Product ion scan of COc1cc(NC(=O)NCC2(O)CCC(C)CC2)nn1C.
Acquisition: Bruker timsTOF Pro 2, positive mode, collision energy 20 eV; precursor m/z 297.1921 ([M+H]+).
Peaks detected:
strong (>30%): 171.0885 279.1824
medium (5-30%): 126.1284 154.0616
weak (<5%): 109.1015 236.1764 297.1929
